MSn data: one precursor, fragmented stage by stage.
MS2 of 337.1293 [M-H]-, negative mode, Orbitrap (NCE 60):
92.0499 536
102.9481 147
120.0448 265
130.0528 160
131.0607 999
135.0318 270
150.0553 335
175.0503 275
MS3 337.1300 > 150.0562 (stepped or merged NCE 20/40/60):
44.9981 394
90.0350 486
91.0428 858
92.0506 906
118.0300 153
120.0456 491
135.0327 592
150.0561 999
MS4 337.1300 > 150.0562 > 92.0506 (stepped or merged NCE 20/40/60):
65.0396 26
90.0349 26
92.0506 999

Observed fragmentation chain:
C18H17N4O3- -(C10H9N3O)-> C8H8NO2- -(C2H2O2)-> C6H6N-
Predicted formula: C18H18N4O3. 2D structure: COC(=O)c1ccccc1NC(=O)CNCn1cnc2ccccc21.
